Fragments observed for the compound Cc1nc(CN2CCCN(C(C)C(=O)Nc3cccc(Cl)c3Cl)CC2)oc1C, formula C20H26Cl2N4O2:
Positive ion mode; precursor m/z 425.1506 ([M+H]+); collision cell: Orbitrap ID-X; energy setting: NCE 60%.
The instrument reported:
# high
58.0649 [C3H8N+], 70.0648 [C4H8N+], 84.0804 [C5H10N+], 110.0597 [C6H8NO+], 112.0992 [C6H12N2+]
# mid
42.0337 [C2H4N+], 72.0440 [C3H6NO+], 72.0804 [C4H10N+], 82.0648 [C5H8N+], 86.0597 [C4H8NO+], 96.0804 [C6H10N+], 126.1148 [C7H14N2+], 127.1226 [C7H15N2+], 131.0602 [C8H7N2+], 139.1226 [C8H15N2+], 188.0027 [C8H8Cl2N+]
